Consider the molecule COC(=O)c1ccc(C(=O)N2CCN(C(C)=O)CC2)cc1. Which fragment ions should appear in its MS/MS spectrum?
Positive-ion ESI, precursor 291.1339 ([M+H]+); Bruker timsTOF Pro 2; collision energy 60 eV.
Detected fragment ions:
[119.013, 1.000] [C7H3O2+],[103.018, 0.904] [C7H3O+],[75.023, 0.787] [C6H3+],
[120.021, 0.686] [C7H4O2+],[135.044, 0.547] [C8H7O2+],[77.039, 0.409] [C6H5+],
[92.026, 0.166] [C6H4O+],[163.043, 0.147] [C12H5N+]
CCS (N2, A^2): 174.0
